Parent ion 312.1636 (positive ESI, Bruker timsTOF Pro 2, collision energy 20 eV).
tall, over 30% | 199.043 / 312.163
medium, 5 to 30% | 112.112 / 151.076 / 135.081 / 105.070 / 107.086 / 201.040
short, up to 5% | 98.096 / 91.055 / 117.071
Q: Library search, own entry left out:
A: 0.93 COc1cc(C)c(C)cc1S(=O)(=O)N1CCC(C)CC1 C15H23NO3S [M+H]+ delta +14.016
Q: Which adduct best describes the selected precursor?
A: [M+H]+
Q: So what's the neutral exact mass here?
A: 311.1555
Q: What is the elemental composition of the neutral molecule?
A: C16H25NO3S
Q: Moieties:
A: methoxy; sulfonamide; benzene ring; piperidine
Q: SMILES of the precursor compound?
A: COc1cc(C)cc(C)c1S(=O)(=O)N1CC(C)CC(C)C1
